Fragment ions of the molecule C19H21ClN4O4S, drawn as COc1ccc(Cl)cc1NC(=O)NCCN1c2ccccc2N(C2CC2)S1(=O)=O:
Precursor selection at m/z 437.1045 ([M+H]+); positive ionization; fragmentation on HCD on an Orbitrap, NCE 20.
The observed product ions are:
[158.037] 100; [188.082] 16; [161.107] 15; [254.096] 14; [216.114] 6; [173.108] 5
[225.043] 4; [227.059] 4
